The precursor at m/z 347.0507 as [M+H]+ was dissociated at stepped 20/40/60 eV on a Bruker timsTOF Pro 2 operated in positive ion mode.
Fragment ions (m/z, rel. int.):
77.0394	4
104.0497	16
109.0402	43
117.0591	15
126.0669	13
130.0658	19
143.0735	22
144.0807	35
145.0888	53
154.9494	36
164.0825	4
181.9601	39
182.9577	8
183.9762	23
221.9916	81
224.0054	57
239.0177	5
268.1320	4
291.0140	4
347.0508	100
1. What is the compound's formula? C15H15BrN4O
2. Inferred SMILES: C(=O)(NC1CCN(c2ccc(Br)cc2)C1)c1ccnnc1
